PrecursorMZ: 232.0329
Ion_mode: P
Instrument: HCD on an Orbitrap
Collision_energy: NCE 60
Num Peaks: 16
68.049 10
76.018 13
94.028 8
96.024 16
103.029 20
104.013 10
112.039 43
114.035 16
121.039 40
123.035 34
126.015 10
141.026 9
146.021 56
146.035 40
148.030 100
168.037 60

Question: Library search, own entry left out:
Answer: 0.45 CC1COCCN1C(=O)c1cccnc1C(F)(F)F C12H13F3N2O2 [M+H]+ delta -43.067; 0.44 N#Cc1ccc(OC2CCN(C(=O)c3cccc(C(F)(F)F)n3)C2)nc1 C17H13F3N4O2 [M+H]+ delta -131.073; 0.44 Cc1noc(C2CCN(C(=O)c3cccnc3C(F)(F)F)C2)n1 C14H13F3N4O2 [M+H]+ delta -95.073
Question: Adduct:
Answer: [M+H]+
Question: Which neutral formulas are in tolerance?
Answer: C8H4F3N3O2 (+0.3 ppm), C7H15Cl2NOS (+2.1 ppm), C6H9N5OS2 (+3.3 ppm); 10 CHNOPSFCl formulas within 5 ppm
Question: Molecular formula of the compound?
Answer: C8H4F3N3O2
Question: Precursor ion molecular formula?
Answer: C8H5F3N3O2+
Question: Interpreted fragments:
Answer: 168.037 C7H4F2N3+, 148.030 C7H3FN3+, 146.035 C7H4N3O+, 103.029 C6H3N2+
Question: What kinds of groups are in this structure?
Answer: carboxylic acid; pyridine; trifluoromethyl
Question: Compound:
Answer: 8-(trifluoromethyl)-[1,2,4]triazolo[4,3-a]pyridine-3-carboxylic acid
Question: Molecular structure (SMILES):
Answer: O=C(O)c1nnc2c(C(F)(F)F)cccn12
